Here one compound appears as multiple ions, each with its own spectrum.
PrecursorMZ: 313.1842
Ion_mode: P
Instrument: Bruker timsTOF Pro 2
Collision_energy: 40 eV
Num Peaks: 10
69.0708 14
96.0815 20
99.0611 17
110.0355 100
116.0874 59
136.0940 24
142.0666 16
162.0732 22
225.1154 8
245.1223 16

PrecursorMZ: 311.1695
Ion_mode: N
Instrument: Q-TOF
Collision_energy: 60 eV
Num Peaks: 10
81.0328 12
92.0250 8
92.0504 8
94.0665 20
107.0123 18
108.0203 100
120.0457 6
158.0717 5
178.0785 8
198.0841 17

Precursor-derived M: 312.1769 from 313.1842 as [M+H]+, 312.1768 from 311.1695 as [M-H]-.
Give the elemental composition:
C15H22F2N4O
Write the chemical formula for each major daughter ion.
from the [M-H]- precursor, 108.0203 C4H2N3O-, 107.0123 C4HN3O-, 94.0665 C6H8N-, 92.0250 C4H2N3-, 81.0328 C5H5O-
Record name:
N-[1-(1-cyclopropylethyl)-1H-pyrazol-4-yl]-4,4-difluoro-3-methylpiperidine-1-carboxamide
What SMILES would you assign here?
c1c(NC(=O)N2CCC(F)(F)C(C)C2)cnn1C(C)C1CC1
